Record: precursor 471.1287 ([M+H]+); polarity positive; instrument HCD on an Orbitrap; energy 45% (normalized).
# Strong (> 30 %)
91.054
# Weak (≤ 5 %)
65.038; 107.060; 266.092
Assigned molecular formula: C23H17F3N4O4. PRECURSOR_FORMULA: C23H18F3N4O4+. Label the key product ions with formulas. 91.054 C7H7+. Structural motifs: amide, benzene ring, pyridine, pyrimidine, trifluoromethyl. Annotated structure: c1ccnc2c(=O)n(Cc3ccccc3)c(=O)n(CC(=O)Nc3ccc(OC(F)(F)F)cc3)c12.
